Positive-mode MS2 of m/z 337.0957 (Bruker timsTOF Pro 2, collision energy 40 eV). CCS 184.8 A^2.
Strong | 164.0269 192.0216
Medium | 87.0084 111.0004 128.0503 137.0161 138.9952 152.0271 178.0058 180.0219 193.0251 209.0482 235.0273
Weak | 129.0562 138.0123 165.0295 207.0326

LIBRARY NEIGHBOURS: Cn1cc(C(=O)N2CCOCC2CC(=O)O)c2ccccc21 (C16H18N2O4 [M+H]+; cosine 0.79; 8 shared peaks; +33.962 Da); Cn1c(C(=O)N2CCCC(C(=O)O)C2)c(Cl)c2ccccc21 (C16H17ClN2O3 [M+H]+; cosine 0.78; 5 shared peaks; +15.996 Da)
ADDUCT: [M+H]+
CANDIDATE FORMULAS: C11H20ClF3N2O2S (-0.6 ppm), C16H17ClN2O4 (+2.2 ppm), C10H12N10O2S (+5.6 ppm); 97 CHNOPSFCl formulas within 10 ppm
FORMULA: C16H17ClN2O4
FRAGMENTS: 209.0482 C10H10ClN2O+; 192.0216 C10H7ClNO+; 164.0269 C9H7ClN+; 152.0271 C8H7ClN+; 111.0004 C6H4Cl+
GROUPS: carboxylic acid; amide; benzene ring; aryl chloride
SMILES: Clc1ccc(-c2cc(CNC(=O)C(C(=O)O)C(C)C)on2)cc1
